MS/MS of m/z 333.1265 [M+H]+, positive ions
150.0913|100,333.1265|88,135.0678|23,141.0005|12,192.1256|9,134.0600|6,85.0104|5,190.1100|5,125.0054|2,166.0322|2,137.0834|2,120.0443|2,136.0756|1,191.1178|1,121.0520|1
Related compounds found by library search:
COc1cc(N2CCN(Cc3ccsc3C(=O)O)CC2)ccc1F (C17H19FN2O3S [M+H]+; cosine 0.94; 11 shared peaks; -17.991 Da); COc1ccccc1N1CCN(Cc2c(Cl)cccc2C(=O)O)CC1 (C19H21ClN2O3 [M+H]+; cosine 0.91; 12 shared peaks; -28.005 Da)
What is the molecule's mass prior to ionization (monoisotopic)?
332.1195
Suggest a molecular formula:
C17H20N2O3S
Translate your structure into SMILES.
COc1ccccc1N1CCN(Cc2ccsc2C(=O)O)CC1
MS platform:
Orbitrap ID-X
Which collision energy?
stepped or merged NCE 20/45/60
